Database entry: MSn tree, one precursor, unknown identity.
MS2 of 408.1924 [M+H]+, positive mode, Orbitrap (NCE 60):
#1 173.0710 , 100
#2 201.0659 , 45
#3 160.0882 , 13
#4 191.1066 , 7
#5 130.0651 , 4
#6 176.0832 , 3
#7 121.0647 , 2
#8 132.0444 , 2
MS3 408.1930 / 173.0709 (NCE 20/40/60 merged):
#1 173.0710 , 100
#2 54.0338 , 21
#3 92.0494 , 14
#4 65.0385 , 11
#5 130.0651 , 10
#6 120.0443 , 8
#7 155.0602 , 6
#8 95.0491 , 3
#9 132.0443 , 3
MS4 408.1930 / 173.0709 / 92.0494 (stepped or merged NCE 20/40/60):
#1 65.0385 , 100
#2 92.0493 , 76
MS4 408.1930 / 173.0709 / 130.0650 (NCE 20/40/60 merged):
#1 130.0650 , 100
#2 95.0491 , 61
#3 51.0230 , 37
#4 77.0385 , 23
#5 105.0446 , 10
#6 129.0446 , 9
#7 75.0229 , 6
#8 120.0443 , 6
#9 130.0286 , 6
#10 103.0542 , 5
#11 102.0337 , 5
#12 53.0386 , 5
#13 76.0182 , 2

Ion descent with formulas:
C23H26N3O4+, minus C13H17NO3 gives C10H9N2O+, minus C4H3NO gives C6H6N+
C23H26N3O4+, minus C13H17NO3 gives C10H9N2O+, minus CHNO gives C9H8N+
formula: C23H25N3O4
smiles: COc1ccc(C2CCCN2C(=O)CCc2nc(=O)c3ccccc3[nH]2)cc1OC
